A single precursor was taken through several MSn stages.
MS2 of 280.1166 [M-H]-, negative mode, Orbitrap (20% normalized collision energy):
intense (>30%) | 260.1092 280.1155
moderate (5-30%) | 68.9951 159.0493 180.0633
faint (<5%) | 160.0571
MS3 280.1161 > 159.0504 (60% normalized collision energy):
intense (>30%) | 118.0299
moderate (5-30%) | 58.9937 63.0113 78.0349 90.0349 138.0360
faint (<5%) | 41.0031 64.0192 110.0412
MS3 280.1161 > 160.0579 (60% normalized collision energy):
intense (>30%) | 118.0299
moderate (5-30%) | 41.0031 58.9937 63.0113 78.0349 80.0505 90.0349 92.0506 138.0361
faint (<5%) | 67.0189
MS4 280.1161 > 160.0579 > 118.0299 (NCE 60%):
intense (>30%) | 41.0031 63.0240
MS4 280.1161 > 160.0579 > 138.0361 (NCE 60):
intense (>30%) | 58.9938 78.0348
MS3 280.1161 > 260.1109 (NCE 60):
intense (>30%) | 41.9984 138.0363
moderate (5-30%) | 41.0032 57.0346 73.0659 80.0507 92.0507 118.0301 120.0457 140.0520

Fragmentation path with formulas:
C12H17F3NO3- -(C5H10FO2)-> C7H7F2NO-
C12H17F3NO3- -(C5H9FO2)-> C7H8F2NO- -(F2H4)-> C7H4NO-
C12H17F3NO3- -(C5H9FO2)-> C7H8F2NO- -(FH3)-> C7H5FNO-
C12H17F3NO3- -(FH)-> C12H16F2NO3-
{"formula": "C12H18F3NO3", "smiles": "CC(C)(C)OC(=O)N1CCC(C(=O)C(F)(F)F)CC1"}
